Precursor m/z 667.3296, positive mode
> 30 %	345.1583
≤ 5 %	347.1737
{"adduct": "[2M+Na]+", "formula": "C17H23FN2O3", "fragments": "345.1583 C17H23FN2NaO3+", "instrument": "Bruker timsTOF Pro 2", "collision_energy": "20 eV", "ccs": "246.7"}
